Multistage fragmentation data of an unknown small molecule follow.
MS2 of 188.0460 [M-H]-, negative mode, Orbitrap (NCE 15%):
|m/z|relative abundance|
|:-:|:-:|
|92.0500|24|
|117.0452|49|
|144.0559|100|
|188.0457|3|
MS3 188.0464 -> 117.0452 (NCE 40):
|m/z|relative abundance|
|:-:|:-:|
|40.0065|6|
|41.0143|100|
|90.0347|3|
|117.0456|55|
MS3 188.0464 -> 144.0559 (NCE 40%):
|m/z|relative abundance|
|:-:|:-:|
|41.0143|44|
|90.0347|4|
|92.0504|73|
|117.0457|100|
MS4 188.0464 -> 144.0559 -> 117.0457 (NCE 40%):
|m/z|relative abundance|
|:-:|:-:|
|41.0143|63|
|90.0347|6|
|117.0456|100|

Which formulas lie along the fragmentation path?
C9H6N3O2- -(CO2)-> C8H6N3- -(CHN)-> C7H5N2-
- Molecular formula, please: C9H7N3O2
- Identified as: 2-phenyl-2H-1,2,3-triazole-4-carboxylic acid
- Deduced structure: O=C(O)c1cnn(-c2ccccc2)n1
